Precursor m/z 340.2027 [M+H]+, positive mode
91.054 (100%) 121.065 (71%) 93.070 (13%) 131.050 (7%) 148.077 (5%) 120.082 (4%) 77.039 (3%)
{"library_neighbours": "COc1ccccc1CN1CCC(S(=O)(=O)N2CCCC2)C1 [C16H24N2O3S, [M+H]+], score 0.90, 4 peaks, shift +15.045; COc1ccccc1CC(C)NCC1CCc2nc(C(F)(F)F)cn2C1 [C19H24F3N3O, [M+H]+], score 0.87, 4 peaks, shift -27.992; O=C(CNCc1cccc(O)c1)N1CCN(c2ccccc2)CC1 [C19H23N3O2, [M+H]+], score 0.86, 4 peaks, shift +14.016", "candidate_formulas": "C20H25N3O2 (+2.2 ppm), C17H29ClF3N (+4.0 ppm), C12H30ClN7S (-5.2 ppm), C13H30FN5S2 (+8.1 ppm), C14H30ClN3O4 (+8.7 ppm); 29 CHNOPSFCl formulas within 10 ppm", "formula": "C20H25N3O2", "diagnostic_ions": "91.054 = benzyl/tropylium; 77.039 = phenyl", "smiles": "CCN1C(=O)CC(CNCc2ccccc2OC)C1c1cccnc1", "instrument": "Bruker timsTOF Pro 2", "collision_energy": "40 eV", "ccs": "181.2"}
